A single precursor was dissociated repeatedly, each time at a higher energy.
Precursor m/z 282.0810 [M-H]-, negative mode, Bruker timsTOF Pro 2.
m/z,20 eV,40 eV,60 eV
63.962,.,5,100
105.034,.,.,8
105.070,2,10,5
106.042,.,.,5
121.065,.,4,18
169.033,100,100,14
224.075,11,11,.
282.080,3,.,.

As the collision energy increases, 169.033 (C8H9O2S-) gives way to 63.962 (O2S-) as the dominant ion.
Exercise: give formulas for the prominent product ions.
224.075 C11H14NO2S-; 169.033 C8H9O2S-; 63.962 O2S-
What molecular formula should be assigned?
C13H17NO4S
Proposed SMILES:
C=CCN(CC(=O)O)S(=O)(=O)c1ccccc1CC
What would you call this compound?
2-[N-(prop-2-en-1-yl)-2-ethylbenzenesulfonamido]acetic acid
